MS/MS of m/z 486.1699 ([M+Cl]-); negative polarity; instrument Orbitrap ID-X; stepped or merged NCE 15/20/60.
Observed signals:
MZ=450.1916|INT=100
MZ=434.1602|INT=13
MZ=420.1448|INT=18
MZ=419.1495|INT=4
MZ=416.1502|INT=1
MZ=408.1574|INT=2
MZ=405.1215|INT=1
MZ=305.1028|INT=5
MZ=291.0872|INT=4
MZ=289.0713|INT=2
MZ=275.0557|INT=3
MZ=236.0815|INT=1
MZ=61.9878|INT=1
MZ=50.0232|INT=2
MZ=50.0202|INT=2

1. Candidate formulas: C27H25N5O2 (-0.7 ppm), C17H31FN5O6P (+2.0 ppm), C22H25F4N5O (+2.2 ppm), C13H32Cl2FN9O3 (+3.5 ppm); 77 CHNOPSFCl formulas within 5 ppm
2. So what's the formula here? C27H25N5O2
3. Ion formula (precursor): C27H25ClN5O2-
4. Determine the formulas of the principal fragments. 450.1916 C27H24N5O2-, 434.1602 C26H20N5O2-, 420.1448 C25H18N5O2-, 419.1495 C26H19N4O2-
5. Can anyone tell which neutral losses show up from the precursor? ClH (hydrogen chloride) to 450.1916
6. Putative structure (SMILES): COc1ccc2c(Nc3cc(NC(=O)c4cccc(C(C)(C)C#N)c4)ccc3C)ncnc2c1
